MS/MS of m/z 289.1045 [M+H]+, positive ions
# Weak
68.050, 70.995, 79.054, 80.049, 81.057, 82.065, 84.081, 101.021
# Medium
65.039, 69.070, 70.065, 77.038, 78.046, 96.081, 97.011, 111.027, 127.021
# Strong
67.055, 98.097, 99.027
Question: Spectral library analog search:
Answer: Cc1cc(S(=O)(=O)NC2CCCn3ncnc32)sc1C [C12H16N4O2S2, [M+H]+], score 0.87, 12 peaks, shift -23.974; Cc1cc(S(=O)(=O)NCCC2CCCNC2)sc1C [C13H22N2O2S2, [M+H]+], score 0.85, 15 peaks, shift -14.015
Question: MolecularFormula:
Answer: C12H20N2O2S2
Question: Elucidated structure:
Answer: Cc1cc(S(=O)(=O)NCC2CCNCC2)sc1C
Question: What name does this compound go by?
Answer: 4,5-dimethyl-N-[(piperidin-4-yl)methyl]thiophene-2-sulfonamide
Question: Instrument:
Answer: Bruker timsTOF Pro 2
Question: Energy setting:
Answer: 60 eV
Question: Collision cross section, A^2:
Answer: 167.7
